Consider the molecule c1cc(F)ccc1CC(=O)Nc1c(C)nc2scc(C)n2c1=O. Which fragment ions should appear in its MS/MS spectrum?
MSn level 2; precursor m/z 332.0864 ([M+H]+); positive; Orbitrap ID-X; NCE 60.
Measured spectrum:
109.045,1000  196.054,445  151.032,232  153.048,213  141.048,146  168.059,129  123.092,81  135.079,58
